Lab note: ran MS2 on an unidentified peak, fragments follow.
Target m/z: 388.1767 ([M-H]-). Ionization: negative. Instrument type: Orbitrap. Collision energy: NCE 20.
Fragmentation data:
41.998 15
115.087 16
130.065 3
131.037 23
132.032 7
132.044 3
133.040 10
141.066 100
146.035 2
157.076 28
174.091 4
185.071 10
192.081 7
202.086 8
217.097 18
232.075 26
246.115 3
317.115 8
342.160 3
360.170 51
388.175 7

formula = C22H23N5O2
smiles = N(CCc1c[nH]c2ccccc12)C(=O)C(C(C)C)n1nnc2ccccc2c1=O
name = EiM07-17983
